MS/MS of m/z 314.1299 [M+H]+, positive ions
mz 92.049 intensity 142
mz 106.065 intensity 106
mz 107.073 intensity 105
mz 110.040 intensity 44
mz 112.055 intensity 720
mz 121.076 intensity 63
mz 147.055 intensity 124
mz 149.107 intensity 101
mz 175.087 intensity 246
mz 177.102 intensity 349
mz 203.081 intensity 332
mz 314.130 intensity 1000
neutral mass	313.1227
formula	C17H16FN3O2
precursor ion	C17H17FN3O2+
fragments	203.081 C11H11N2O2+; 177.102 C10H13N2O+; 175.087 C10H11N2O+; 112.055 C6H7FN+; 92.049 C6H6N+
groups	lactam; urea; benzene ring; aryl fluoride
smiles	CCN1C(=O)Cc2cc(NC(=O)Nc3ccc(F)cc3)ccc21
instrument	Orbitrap ID-X
collision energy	stepped or merged NCE 20/30/60
